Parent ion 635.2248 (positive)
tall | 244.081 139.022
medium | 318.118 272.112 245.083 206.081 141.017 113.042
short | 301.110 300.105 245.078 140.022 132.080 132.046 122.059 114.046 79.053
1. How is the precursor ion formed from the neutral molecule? [2M+H]+
2. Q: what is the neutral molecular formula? C17H19NO3S
3. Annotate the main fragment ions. 300.105 C17H18NO2S+, 206.081 C11H12NO3+, 139.022 C7H7OS+, 132.080 C9H10N+, 113.042 C6H9S+, 79.053 C6H7+
4. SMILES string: Cc1scc(C(=O)Nc2ccc(CC(C)C(=O)O)cc2)c1C
5. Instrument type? Bruker timsTOF Pro 2
6. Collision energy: 60 eV
7. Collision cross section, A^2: 242.2
